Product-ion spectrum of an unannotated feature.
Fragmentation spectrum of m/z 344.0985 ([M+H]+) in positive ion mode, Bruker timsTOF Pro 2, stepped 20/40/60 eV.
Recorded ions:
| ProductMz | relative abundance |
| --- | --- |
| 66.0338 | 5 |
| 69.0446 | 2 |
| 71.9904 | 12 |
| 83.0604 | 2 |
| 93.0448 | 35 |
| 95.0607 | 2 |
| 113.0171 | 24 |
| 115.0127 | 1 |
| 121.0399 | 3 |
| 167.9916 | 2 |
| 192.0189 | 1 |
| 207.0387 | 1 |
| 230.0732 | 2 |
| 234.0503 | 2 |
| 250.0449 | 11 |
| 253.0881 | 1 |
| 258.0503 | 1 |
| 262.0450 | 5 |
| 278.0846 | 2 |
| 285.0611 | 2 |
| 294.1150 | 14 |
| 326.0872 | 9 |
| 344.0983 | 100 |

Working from [M+H]+: M = 344.0985 - 1.0073 = 343.0912 Da.
Accurate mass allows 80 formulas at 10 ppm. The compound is C16H14FN5OS (+2.7 ppm, 12 rings plus double bonds).
Explained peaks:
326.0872 C16H13FN5S+, loss of water (H2O)
262.0450 C12H9FN3OS+, loss of C4H6N2
250.0449 C11H9FN3OS+, loss of C5H6N2
121.0399 C6H5N2O+, loss of C10H10FN3S
113.0171 C4H5N2S+, loss of C12H10FN3O
93.0448 C5H5N2+, loss of C11H10FN3OS
66.0338 C4H4N+, loss of C12H11FN4OS
Annotated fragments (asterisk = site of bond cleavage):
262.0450 *Sc1ccc(F)cc1NC(=O)c1cnc(C)cn1
250.0449 *C(=O)Nc1cc(F)ccc1Sc1nccn1C
121.0399 *C(=O)c1cnc(C)cn1
113.0171 *Sc1nccn1C
Record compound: N-{5-fluoro-2-[(1-methyl-1H-imidazol-2-yl)sulfanyl]phenyl}-5-methylpyrazine-2-carboxamide [C16H14FN5OS] Cc1cnc(C(=O)Nc2cc(F)ccc2Sc2nccn2C)cn1
